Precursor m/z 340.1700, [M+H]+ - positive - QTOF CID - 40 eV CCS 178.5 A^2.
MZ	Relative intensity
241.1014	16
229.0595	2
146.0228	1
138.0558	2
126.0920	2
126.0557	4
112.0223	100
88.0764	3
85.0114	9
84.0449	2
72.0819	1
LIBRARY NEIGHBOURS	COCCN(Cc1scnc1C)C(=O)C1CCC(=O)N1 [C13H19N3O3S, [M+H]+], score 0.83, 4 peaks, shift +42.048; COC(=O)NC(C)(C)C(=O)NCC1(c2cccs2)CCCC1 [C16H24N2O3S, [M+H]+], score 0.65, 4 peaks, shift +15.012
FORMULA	C16H25N3O3S
SMILES	CCCN1CC(C(=O)N(CCOC)Cc2scnc2C)CC1=O
